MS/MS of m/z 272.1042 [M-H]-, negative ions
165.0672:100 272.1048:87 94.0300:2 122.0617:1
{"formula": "C14H15N3O3", "fragments": "165.0672 C8H9N2O2-", "smiles": "O=C(NCc1ncccc1O)c1onc2c1CCCC2", "name": "N-[(3-hydroxypyridin-2-yl)methyl]-4,5,6,7-tetrahydro-2,1-benzoxazole-3-carboxamide", "instrument": "Bruker timsTOF Pro 2", "collision_energy": "20 eV", "ccs": "164.4"}
